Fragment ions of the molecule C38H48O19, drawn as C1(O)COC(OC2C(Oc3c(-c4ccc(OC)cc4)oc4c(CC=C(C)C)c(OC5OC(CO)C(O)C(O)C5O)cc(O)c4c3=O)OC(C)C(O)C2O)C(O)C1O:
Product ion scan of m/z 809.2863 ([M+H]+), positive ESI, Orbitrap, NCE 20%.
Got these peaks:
dominant [over 30%] | 369.133,85.028,97.028,129.054,531.186,115.038
intermediate [5 to 30%] | 73.028,71.049
